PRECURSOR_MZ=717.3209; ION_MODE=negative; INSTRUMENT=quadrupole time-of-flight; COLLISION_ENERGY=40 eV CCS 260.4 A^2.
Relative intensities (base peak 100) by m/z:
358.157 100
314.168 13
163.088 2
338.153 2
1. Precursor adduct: [2M-H]-
2. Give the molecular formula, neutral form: C19H22FN3O3
3. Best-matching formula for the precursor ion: C38H43F2N6O6-
4. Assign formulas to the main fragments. 358.157 C19H21FN3O3-
5. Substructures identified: carboxylic acid; amide; benzene ring; pyrazole; aryl fluoride
6. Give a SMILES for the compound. Cc1nn(C)c(C)c1C(C)C(=O)N1CCc2c(F)ccc(C(=O)O)c2C1
